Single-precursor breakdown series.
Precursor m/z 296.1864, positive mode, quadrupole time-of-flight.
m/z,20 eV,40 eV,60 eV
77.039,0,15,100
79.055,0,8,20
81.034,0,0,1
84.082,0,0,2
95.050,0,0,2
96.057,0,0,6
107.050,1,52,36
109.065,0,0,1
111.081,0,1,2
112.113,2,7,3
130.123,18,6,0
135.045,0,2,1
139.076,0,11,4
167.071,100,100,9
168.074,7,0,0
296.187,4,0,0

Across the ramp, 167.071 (C9H11O3+) is the base peak at the low end and 77.039 (C6H5+) at the high end.
ADDUCT	[M+H]+
FORMULA	C16H25NO4
SMILES	Cc1cc(C(C)N2CCCC(C(C)O)C2)oc1C(=O)OC
